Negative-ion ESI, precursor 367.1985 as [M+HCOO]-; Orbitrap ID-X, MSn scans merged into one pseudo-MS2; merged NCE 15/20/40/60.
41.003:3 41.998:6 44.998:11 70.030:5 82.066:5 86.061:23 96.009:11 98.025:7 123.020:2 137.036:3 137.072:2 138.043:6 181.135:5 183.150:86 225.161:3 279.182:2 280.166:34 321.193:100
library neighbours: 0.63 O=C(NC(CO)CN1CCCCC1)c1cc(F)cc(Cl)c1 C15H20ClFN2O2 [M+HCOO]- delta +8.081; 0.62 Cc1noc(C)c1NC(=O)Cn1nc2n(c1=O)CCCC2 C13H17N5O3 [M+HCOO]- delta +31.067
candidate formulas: C16H26N4O3 (-0.6 ppm), C11H27ClN8O (+2.1 ppm), C10H27N8O2P (+2.6 ppm); 10 CHNOPSFCl formulas within 5 ppm
formula: C16H26N4O3
fragments: 321.193 C16H25N4O3-; 280.166 C14H22N3O3-; 183.150 C10H19N2O-; 86.061 C4H8NO-; 41.998 CNO-
diagnostic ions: 41.998 = cyanate
smiles: Cc1noc(C)c1NC(=O)N1CCCC(CNC(=O)C(C)C)C1
